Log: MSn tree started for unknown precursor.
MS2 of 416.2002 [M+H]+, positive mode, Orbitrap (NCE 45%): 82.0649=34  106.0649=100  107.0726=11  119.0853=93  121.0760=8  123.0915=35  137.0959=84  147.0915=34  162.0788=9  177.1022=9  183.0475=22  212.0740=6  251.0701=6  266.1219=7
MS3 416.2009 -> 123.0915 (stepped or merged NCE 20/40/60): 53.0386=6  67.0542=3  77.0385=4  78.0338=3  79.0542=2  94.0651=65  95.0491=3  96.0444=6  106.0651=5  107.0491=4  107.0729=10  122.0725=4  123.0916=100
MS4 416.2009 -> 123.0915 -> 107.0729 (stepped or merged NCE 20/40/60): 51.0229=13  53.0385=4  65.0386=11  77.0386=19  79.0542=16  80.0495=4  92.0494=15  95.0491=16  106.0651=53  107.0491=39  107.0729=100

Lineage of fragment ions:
C22H30N3O3S+ -(C15H19NO3S)-> C7H11N2+ -(H2N)-> C7H9N+
FORMULA: C22H29N3O3S
SMILES: Cc1cc(C)c(S(=O)(=O)N2CCC(C(=O)NCc3ccc(C)nc3)CC2)c(C)c1
